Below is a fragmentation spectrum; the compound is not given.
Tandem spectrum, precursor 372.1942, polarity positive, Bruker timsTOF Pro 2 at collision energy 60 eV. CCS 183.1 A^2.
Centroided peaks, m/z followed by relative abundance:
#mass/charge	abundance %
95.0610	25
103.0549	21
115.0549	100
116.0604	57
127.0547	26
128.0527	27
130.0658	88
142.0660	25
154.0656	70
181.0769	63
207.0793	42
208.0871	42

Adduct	[M+H]+
Formula	C21H21N7
Smiles	Cc1cc(C)n(-c2cncc(N3Cc4ccccc4C(n4cccn4)C3)n2)n1
